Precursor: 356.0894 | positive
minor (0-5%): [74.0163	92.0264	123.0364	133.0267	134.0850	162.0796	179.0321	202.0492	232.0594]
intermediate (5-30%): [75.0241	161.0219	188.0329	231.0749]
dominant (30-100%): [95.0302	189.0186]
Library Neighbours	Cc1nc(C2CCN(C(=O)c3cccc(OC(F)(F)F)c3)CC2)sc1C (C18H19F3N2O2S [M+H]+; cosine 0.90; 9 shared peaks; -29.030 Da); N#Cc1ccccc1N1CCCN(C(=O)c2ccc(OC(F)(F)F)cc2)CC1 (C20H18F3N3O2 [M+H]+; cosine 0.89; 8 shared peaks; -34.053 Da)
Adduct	[M+H]+
Formula	C12H16F3N3O4S
Precursor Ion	C12H17F3N3O4S+
Smiles	CN(C)S(=O)(=O)NCCNC(=O)c1ccc(OC(F)(F)F)cc1
Name	N-{2-[(dimethylsulfamoyl)amino]ethyl}-4-(trifluoromethoxy)benzamide
Instrument	Bruker timsTOF Pro 2
Collision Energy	60 eV
Ccs	175.7
